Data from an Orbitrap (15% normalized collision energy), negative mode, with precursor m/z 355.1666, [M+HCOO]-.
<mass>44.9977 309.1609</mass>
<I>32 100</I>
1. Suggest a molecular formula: C19H22N2O2
2. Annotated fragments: 309.1609 C19H21N2O2-
3. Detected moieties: amide; benzene ring
4. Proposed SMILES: C(C)(CNC(=O)c1cccc(C)c1)NC(=O)c1cccc(C)c1
